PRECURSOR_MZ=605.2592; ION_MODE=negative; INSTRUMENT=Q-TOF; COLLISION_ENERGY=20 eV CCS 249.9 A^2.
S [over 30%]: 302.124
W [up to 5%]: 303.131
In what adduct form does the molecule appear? [2M-H]-. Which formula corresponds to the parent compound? C14H17N5O3. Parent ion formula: C28H33N10O6-.
